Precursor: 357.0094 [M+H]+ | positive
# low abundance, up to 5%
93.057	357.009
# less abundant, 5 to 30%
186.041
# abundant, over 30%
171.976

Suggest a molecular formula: C14H9BrN6O. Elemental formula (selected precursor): C14H10BrN6O+. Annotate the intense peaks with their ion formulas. 186.041 C8H4N5O+, 171.976 C6H7BrN+. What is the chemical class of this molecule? N-phenylureas. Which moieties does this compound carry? nitrile, urea, benzene ring, aryl bromide. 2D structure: N#Cc1ccc(NC(=O)Nc2ccccc2Br)c2n[nH]nc12. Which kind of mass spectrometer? Orbitrap ID-X. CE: 20% (normalized).
